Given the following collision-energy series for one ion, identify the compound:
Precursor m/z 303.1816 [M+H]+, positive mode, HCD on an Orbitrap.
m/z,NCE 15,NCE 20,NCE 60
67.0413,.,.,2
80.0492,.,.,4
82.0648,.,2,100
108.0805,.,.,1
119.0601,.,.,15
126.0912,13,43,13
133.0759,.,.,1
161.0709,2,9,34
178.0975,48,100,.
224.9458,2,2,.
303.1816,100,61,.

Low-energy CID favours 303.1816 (C16H23N4O2+), whereas high-energy CID favours 82.0648 (C5H8N+).
1. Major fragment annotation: 178.0975 C9H12N3O+; 161.0709 C9H9N2O+; 126.0912 C7H12NO+; 119.0601 C7H7N2+; 82.0648 C5H8N+
2. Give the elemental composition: C16H22N4O2
3. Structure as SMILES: C(Cn1c(=O)[nH]c2ccccc21)NC(=O)CCC1CCNC1
